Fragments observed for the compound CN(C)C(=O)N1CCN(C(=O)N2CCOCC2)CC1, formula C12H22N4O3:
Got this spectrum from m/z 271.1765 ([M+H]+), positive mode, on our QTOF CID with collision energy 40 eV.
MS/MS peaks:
+++, 30-100%: m/z 114.056 / 72.045 / 70.029
++, 5-30%: m/z 139.051
+, 0-5%: m/z 184.109 / 97.040
